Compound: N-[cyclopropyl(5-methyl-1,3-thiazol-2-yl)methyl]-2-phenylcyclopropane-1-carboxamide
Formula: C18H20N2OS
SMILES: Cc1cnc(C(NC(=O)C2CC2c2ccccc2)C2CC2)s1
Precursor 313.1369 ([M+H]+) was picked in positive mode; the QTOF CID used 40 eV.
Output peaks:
high (above 30% of base peak): 137.0303	150.0381	152.0535
mid (5-30%): 112.0225	117.0709	127.0554
